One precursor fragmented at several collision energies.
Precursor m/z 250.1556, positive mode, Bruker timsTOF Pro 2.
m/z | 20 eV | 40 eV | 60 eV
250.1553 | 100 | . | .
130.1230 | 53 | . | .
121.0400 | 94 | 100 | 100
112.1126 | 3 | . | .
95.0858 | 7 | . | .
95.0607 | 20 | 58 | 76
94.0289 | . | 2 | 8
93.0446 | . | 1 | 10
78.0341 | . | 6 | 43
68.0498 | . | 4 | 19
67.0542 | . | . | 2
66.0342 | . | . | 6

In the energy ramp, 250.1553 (C13H20N3O2+) starts as the base peak and 121.0400 (C6H5N2O+) ends as it.
Note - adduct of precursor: [M+H]+. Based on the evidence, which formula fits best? C13H19N3O2. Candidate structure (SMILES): CC1(CO)CCCC1NC(=O)Nc1cccnc1.
